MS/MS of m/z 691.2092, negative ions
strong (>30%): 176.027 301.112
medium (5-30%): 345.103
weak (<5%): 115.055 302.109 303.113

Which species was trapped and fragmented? [2M-H]-
Elemental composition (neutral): C18H19ClN2O3
DBE: 10
Best-matching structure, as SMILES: Cc1ccc2cc(Cl)cc(C(=O)N3CCCCC3CC(=O)O)c2n1
MS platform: Bruker timsTOF Pro 2
Collision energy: 60 eV
Collision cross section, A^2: 249.7
